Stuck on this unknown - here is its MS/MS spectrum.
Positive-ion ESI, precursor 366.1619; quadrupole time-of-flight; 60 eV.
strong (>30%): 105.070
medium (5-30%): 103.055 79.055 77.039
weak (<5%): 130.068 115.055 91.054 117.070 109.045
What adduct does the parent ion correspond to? [M+H]+
Determine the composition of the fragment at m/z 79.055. C6H7+
Top-ranked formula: C21H20FN3O2
RDB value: 13
Resolved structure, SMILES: Cc1cc(-c2noc(C3CC(=O)N(CCc4ccccc4)C3)n2)ccc1F
